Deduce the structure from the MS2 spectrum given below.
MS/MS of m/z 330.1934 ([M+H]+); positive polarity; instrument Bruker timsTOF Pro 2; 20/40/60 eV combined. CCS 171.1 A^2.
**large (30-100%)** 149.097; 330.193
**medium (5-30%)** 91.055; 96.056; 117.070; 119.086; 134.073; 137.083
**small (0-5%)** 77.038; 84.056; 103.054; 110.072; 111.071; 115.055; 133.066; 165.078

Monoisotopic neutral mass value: 329.1852. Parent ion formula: C17H24N5O2+. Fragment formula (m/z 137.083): C6H9N4+. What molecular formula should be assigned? C17H23N5O2. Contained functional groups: amide; methoxy; secondary amine; benzene ring. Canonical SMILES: COc1ccc(C)cc1CCNC(=O)C1Cn2c(C)nnc2CN1.
